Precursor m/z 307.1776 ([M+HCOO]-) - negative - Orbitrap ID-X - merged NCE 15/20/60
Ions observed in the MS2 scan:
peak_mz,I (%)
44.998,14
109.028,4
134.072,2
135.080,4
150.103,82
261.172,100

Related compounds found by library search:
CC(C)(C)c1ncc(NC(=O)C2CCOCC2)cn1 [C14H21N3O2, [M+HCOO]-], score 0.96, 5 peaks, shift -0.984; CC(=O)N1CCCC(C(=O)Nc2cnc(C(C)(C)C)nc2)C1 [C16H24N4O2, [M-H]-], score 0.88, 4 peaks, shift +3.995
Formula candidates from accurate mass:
C14H22N4O (+0.1 ppm), C14H30S2 (+1.9 ppm), C11H23FN4O2 (-4.2 ppm)
Formula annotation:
C14H22N4O
Identify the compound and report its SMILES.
O=C(Nc1cnc(C(C)(C)C)nc1)NC1CC(C)C1
